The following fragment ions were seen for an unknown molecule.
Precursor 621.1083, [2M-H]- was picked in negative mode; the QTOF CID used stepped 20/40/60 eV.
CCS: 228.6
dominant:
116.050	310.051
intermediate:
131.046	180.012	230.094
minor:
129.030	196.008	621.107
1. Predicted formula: C12H13N3O5S
2. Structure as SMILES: N#Cc1ccc(CS(=O)(=O)NCC(=O)NCC(=O)O)cc1
